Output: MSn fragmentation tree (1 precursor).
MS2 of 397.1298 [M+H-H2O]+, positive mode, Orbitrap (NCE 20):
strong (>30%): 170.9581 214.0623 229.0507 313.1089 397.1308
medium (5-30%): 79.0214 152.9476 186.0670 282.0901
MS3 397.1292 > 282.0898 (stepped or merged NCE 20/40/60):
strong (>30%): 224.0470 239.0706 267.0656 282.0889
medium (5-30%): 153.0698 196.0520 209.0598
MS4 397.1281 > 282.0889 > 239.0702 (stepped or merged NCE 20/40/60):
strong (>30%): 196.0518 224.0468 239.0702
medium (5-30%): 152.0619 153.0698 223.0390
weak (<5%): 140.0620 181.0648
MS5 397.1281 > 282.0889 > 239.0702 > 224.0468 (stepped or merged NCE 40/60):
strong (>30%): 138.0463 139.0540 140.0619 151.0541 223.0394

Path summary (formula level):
C22H21O7+ -(C5H7O3)-> C17H14O4+ -(C2H3O)-> C15H11O3+ -(CH3)-> C14H8O3+
Q: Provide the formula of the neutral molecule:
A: C22H22O8
Q: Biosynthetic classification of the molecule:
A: Shikimates and Phenylpropanoids / Lignans
Q: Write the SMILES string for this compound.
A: COc1cc(C2c3cc4c(cc3C(O)C3COC(=O)C23)OCO4)cc(OC)c1OC
Q: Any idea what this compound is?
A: podophyllotoxin
Q: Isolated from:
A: Sinopodophyllum hexandrum, Podophyllum peltatum, Dysosma pleiantha, Linum flavum and 35 more
